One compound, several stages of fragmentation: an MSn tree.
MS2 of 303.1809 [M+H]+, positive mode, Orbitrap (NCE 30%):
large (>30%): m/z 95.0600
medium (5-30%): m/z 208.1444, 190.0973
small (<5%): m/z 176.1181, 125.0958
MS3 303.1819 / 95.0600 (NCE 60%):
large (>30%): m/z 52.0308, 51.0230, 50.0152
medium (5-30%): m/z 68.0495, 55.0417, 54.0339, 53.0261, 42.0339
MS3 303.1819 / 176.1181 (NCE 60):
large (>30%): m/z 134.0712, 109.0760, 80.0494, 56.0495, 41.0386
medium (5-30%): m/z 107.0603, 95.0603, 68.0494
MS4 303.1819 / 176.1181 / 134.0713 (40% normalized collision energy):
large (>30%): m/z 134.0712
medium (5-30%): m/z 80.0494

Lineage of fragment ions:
C16H23N4O2+, minus C11H16N2O2 gives C5H7N2+
C16H23N4O2+, minus C6H9NO2 gives C10H14N3+, minus C3H6 gives C7H8N3+
FORMULA	C16H22N4O2
SMILES	C(Oc1cccnc1)C1CC(OC)CN1Cc1ccnn1C
